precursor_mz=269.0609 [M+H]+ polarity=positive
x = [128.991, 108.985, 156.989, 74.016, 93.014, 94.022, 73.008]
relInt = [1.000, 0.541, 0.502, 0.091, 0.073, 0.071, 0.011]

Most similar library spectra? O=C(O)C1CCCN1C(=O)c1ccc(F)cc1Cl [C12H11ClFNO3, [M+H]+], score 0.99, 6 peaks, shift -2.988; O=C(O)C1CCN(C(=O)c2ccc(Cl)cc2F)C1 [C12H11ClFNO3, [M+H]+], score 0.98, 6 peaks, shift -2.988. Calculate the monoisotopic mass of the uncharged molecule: 268.0527. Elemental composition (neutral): C11H10ClFN4O. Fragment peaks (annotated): 128.991 C6H3ClF+; 94.022 C6H3F+; 93.014 C6H2F+. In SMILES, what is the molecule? Cc1nc(NC(=O)c2c(F)cccc2Cl)n(C)n1. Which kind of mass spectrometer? Bruker timsTOF Pro 2. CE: 60 eV. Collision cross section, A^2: 153.9.
